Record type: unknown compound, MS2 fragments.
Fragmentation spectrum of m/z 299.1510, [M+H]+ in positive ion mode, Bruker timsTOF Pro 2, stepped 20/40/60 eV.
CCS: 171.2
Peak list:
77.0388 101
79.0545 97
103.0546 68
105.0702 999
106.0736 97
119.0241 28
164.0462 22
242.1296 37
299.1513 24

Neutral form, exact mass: 298.1430
The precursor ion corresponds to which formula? C16H19N4O2+
Annotated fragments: 242.1296 C14H16N3O+; 105.0702 C8H9+; 103.0546 C8H7+; 79.0545 C6H7+; 77.0388 C6H5+
Composition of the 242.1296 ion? C14H16N3O+
To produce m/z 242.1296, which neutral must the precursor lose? C2H3NO
Informative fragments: 77.0388 = phenyl
Which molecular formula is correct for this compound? C16H18N4O2
Rings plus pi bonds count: 10
What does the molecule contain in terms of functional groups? amide; urea; benzene ring; pyridine
Output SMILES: Cc1ccc(CN(C)C(=O)Nc2cccc(C(N)=O)n2)cc1
